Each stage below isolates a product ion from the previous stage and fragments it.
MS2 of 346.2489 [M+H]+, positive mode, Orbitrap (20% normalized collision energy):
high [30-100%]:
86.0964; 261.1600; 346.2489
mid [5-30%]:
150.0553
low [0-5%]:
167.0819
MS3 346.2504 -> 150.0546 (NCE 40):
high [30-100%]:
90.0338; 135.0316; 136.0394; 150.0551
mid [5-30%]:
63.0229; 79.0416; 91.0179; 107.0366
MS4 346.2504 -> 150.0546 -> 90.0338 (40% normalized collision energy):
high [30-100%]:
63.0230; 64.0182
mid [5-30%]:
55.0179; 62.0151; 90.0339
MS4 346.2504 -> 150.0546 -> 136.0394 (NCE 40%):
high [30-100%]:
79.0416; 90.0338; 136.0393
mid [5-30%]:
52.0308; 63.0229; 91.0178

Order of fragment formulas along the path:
C20H32N3O2+ -(C12H24N2)-> C8H8NO2+ -(C2H4O2)-> C6H4N+
C20H32N3O2+ -(C12H24N2)-> C8H8NO2+ -(CH2)-> C7H6NO2+
FORMULA	C20H31N3O2
SMILES	O(C)c1ccc(CC(=O)NCC2(N3CCCCC3)CCCCC2)nc1
